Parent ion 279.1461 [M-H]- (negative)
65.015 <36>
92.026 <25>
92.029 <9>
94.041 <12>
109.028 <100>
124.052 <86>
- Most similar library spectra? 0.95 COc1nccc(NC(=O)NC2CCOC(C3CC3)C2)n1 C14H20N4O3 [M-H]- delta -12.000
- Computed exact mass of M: 280.1535
- Formula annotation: C13H20N4O3
- Interpreted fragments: 124.052 C5H6N3O-; 109.028 C6H5O2-; 94.041 C4H4N3-; 92.026 C4H2N3-; 65.015 C3HN2-
- Single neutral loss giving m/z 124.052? C8H13NO2
- Hydrogen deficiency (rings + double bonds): 6
- Which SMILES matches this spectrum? C1COC(C)(C)CC1NC(=O)Nc1ccnc(OC)n1
- Instrument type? Bruker timsTOF Pro 2
- CE: 60 eV
- Collision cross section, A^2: 172.1
